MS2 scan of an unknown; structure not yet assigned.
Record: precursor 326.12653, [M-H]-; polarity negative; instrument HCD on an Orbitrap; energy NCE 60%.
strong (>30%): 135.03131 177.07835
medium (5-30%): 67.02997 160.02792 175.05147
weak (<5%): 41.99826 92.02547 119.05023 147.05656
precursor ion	C16H16N5O3-
formula	C16H17N5O3
rdbe	11
groups	amide; methoxy; benzene ring; pyrazole
smiles	c1c(OC)cccc1-c1nnc(NC(=O)c2ccnn2C(C)C)o1
